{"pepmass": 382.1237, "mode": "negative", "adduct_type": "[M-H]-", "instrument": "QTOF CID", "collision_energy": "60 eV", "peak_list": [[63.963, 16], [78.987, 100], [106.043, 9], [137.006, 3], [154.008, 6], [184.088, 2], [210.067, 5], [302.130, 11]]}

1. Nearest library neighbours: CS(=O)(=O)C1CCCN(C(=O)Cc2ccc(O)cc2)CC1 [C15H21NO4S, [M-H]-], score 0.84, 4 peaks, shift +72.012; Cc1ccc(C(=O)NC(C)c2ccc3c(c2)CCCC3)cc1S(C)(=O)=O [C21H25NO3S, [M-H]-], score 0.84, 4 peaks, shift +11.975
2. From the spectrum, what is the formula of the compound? C20H21N3O3S
3. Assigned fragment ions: 302.130 C19H16N3O-; 78.987 CH3O2S-; 63.963 O2S-
4. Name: N-[3-(3,5-dimethyl-1H-pyrazol-1-yl)phenyl]-5-methanesulfonyl-2-methylbenzamide
5. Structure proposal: S(C)(=O)(=O)c1ccc(C)c(C(=O)Nc2cccc(-n3nc(C)cc3C)c2)c1
